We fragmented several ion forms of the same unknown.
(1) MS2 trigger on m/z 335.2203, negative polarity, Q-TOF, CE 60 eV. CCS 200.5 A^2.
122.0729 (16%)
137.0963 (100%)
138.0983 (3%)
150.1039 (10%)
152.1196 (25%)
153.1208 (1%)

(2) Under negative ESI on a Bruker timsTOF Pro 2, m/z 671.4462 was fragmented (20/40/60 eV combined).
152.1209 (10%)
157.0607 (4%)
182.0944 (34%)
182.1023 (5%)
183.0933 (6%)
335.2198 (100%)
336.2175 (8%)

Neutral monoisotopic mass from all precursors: 336.2276 from 335.2203 as [M-H]-; 336.2267 from 671.4462 as [2M-H]-.
Formula: C16H28N6O2
Fragments: from the [M-H]- precursor, 152.1196 C8H14N3-, 150.1039 C8H12N3-, 122.0729 C6H8N3-
Smiles: Cn1nc(C(C)(C)C)cc1NC(=O)NC1CCN(CC(N)=O)CC1
